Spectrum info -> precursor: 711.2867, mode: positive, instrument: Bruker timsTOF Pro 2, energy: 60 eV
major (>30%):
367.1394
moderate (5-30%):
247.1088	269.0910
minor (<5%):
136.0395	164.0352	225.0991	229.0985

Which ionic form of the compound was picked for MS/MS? [2M+Na]+. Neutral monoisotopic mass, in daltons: 344.1485. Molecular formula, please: C17H20N4O4. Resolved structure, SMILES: CCc1nc(C2(NC(=O)c3ccc(C(=O)O)c(C)n3)CCCC2)no1. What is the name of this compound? 6-{[1-(5-ethyl-1,2,4-oxadiazol-3-yl)cyclopentyl]carbamoyl}-2-methylpyridine-3-carboxylic acid.
